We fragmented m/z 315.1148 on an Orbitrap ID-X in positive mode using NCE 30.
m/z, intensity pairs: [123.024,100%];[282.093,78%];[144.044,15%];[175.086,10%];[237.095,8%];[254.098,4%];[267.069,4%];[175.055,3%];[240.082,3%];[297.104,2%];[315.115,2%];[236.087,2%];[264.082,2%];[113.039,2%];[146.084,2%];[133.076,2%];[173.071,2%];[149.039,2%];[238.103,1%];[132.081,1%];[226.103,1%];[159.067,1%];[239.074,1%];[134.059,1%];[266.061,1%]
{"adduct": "[M+H]+", "neutral_mass": "314.1067", "precursor_ion": "C17H16FN2O3+", "fragments": "282.093 C17H13FNO2+; 267.069 C16H10FNO2+; 254.098 C16H13FNO+; 240.082 C15H11FNO+; 237.095 C16H12FN+; 175.086 C10H11N2O+; 123.024 C7H4FO+", "formula": "C17H15FN2O3", "rdbe": "11", "groups": "amide, ketone, benzene ring, aryl fluoride", "smiles": "Cn1cc(C=CC(=O)c2cccc(F)c2)cc1C=CC(=O)NO"}
